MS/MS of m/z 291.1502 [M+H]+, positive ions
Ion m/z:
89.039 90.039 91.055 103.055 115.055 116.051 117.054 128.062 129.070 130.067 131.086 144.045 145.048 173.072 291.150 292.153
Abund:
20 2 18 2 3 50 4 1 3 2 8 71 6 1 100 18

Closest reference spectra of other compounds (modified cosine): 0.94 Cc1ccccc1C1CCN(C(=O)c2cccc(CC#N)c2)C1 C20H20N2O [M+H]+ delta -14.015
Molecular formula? C19H18N2O
Moieties: amide, nitrile, benzene ring, pyrrolidine
Which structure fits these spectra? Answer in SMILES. c1ccccc1C1CCN(C(=O)c2cccc(C#N)c2C)C1
Which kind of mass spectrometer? Bruker timsTOF Pro 2
Which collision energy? stepped 20/40/60 eV
CCS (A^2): 173.8
